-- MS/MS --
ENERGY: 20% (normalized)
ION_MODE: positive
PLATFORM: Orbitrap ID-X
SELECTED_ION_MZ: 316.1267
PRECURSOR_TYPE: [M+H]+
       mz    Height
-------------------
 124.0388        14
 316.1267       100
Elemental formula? C14H16F3N3O2. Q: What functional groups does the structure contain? amide; alcohol; pyridine; trifluoromethyl. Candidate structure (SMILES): CC(C)CC1=NN(C(=O)c2ccncc2)C(O)(C(F)(F)F)C1.
